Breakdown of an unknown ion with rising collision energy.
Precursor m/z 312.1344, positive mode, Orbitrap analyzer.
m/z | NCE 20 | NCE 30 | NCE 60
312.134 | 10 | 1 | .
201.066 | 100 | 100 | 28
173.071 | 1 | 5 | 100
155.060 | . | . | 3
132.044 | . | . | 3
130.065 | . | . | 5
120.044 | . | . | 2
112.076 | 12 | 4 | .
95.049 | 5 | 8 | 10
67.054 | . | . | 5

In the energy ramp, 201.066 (C11H9N2O2+) starts as the base peak and 173.071 (C10H9N2O+) ends as it.
Adduct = [M+H]+
Formula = C17H17N3O3
Smiles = O=C(CCc1nc(=O)c2ccccc2[nH]1)NCCc1ccco1
